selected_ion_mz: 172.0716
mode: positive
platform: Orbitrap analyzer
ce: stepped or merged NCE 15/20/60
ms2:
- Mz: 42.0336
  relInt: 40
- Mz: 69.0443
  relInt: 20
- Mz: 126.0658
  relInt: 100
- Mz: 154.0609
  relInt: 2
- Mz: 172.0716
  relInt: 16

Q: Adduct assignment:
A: [M+H]+
Q: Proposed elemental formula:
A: C6H9N3O3
Q: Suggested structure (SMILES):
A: Cc1nn(CC(=O)O)c(=O)n1C
